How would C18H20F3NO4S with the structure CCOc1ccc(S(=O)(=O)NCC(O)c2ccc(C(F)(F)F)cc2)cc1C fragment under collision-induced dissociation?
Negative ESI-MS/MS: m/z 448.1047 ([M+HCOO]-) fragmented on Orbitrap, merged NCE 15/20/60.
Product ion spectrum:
Ion m/z | 121.053 | 145.026 | 155.031 | 175.037 | 185.014 | 199.043 | 214.054 | 402.099
int | 6 | 7 | 100 | 26 | 13 | 14 | 19 | 96
